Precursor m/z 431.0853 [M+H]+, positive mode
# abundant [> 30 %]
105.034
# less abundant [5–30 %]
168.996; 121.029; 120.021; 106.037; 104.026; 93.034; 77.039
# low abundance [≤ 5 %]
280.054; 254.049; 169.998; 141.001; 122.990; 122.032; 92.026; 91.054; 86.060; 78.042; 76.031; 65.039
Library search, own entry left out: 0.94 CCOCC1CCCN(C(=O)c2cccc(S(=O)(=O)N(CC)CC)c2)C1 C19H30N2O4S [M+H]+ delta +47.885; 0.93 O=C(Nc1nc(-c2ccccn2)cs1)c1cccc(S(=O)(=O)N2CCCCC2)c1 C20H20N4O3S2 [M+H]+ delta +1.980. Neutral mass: 430.0769. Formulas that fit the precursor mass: C19H18N4O4S2 (+2.5 ppm), C14H23ClN2O9S (-7.6 ppm), C11H25ClFN2O8PS (+8.9 ppm); 317 CHNOPSFCl formulas within 10 ppm. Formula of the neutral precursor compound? C19H18N4O4S2. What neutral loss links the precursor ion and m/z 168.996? C12H14N4OS. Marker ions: 105.034 = benzoyl; 77.039 = phenyl. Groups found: amide; sulfonamide; benzene ring; pyridine; morpholine; thiazole. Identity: 3-(morpholine-4-sulfonyl)-N-[4-(pyridin-2-yl)-1,3-thiazol-2-yl]benzamide. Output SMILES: C1COCCN1S(=O)(=O)c1cccc(C(=O)Nc2nc(-c3ccccn3)cs2)c1. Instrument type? Bruker timsTOF Pro 2. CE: 60 eV. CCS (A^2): 200.6.
